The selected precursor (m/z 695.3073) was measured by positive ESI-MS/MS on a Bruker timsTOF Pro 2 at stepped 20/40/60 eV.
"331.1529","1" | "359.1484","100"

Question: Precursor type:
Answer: [2M+Na]+
Question: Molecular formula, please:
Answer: C19H20N4O2
Question: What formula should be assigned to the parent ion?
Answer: C38H40N8NaO4+
Question: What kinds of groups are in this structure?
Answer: amide, benzene ring, pyrrolidine, pyrazole
Question: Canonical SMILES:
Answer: Cc1ccc(-c2cc(C(=O)N3CCCC3Cn3cccn3)on2)cc1
